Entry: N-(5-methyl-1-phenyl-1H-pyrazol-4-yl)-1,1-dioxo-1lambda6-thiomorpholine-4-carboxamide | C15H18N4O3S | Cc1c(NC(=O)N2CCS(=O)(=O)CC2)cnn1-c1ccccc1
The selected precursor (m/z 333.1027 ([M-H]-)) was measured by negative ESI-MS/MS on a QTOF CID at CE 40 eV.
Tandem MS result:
134.027 100
172.088 50
63.961 28
90.985 10
198.070 7
